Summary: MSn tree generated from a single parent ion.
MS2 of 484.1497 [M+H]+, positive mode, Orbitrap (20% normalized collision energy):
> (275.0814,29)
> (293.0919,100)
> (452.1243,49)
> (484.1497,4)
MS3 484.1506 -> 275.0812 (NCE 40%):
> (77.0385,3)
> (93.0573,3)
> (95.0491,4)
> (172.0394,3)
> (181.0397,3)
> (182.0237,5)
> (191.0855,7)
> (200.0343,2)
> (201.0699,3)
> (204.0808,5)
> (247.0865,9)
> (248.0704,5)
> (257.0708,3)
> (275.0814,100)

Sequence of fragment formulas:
C27H22N3O6+ -(C10H11NO4)-> C17H11N2O2+
Formula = C27H21N3O6
Smiles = COC(=O)c1ccc(C(=O)OC)c(NC(=O)c2c(-c3ccccc3)c(-c3ccccc3)n[nH]c2=O)c1
